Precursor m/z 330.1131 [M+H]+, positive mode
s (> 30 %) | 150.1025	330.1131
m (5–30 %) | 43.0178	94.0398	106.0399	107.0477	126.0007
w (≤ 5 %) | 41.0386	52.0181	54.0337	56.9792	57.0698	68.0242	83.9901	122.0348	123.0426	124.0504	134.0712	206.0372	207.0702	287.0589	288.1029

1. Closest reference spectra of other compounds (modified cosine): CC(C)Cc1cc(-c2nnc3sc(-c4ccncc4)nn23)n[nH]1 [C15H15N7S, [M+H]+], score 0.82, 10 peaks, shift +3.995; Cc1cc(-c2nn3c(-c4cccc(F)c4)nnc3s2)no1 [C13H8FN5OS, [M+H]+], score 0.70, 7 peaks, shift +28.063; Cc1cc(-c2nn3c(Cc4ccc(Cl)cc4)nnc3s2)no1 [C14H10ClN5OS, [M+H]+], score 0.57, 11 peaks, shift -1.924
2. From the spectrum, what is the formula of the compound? C14H15N7OS
3. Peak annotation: 287.0589 C11H9N7OS+, 57.0698 C4H9+
4. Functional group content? pyrazole
5. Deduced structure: Cc1cc(-c2nn3c(-c4cc(CC(C)C)[nH]n4)nnc3s2)no1
6. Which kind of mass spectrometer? Orbitrap ID-X, MSn scans merged into one pseudo-MS2
7. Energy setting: merged NCE 20/40/45/60
